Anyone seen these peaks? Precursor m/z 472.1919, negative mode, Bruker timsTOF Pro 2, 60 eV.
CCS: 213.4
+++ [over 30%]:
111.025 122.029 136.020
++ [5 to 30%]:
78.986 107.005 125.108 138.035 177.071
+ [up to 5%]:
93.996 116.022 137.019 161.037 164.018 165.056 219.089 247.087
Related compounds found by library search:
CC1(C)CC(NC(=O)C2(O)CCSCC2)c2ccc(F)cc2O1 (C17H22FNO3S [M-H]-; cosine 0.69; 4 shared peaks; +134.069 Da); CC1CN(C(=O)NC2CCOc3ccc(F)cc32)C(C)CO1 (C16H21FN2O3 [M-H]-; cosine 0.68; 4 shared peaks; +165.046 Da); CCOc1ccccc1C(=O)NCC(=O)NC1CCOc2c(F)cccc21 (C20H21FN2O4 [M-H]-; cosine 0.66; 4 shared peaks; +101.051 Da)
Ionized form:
[M+HCOO]-
What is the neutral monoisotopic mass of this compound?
427.1941
Possible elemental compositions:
C20H30FN3O4S (-1.0 ppm), C14H34N7O2PS2 (-3.8 ppm), C24H22FN7 (+3.8 ppm), C18H27F2N7OS (-6.8 ppm); 117 CHNOPSFCl formulas within 10 ppm
Predicted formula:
C20H30FN3O4S
What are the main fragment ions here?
136.020 C7H3FNO-; 125.108 C7H13N2-; 122.029 C3H8NO2S-; 111.025 C6H4FO-; 78.986 CH3O2S-
Substructure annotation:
sulfonamide, urea, benzene ring, piperidine, aryl fluoride
Translate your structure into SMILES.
CCN(C1CCN(C(=O)NC2CC(C)(C)Oc3cc(F)ccc32)CC1)S(C)(=O)=O
